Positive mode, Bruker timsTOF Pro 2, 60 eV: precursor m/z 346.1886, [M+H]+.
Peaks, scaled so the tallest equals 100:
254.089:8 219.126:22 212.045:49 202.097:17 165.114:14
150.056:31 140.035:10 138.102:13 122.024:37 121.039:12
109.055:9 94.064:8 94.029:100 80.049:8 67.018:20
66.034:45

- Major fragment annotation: 122.024 C6H4NO2+, 94.029 C5H4NO+, 66.034 C4H4N+
- Calculated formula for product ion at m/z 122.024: C6H4NO2+
- Which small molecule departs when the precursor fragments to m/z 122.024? C11H20N4O
- Formula: C17H23N5O3
- Substructures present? amide, pyridine, morpholine
- Tentative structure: CCCc1n[nH]c(C2CN(C(=O)c3ccnc(OCC)c3)CCO2)n1
